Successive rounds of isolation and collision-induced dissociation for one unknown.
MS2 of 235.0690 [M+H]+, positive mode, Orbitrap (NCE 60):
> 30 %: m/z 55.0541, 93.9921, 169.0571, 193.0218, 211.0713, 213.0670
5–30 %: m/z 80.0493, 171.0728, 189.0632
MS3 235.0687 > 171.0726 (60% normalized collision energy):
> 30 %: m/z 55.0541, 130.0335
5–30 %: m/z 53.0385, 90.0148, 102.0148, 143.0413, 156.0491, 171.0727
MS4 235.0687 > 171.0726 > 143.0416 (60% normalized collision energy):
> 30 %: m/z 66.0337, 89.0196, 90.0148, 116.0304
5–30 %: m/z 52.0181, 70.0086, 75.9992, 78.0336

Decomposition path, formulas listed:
C9H10F3N2O2+ -(CHFO2)-> C8H9F2N2+ -(C2H4)-> C6H5F2N2+
- Molecular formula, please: C9H9F3N2O2
- Resolved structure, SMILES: O=C(O)c1c(C(F)(F)F)nc2n1CCCC2
